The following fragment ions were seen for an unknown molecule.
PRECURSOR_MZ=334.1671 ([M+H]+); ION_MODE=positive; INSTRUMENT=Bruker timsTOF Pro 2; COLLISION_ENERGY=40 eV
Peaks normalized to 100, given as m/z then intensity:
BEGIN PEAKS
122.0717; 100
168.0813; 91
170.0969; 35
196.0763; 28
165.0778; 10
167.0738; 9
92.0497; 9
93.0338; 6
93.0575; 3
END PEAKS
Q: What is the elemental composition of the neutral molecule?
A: C19H19N5O
Q: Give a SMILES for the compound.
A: O=C(NC1CCCn2ncnc21)N(c1ccccc1)c1ccccc1
